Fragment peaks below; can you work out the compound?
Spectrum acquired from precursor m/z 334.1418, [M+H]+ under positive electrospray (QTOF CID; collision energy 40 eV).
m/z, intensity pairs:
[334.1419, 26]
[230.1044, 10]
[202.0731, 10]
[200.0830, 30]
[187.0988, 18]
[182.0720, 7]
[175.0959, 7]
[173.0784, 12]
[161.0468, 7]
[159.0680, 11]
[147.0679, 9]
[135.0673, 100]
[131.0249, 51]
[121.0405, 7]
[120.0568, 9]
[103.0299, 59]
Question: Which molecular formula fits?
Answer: C17H15N7O
Question: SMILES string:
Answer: N#Cc1ccc(C(=O)N2CCC(Nc3ccc4nccn4n3)C2)nc1
